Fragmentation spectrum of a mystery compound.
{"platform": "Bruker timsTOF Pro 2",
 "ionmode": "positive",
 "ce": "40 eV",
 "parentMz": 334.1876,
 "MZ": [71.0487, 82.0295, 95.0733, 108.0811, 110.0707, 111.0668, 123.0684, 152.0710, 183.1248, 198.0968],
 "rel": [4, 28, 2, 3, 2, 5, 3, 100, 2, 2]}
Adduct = [M+H]+
Formula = C16H23N5O3
Groups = amide, methoxy, pyrrolidine
Smiles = COC1CN(C(=O)c2c(C)noc2C(C)C)CC1c1cn(C)nn1
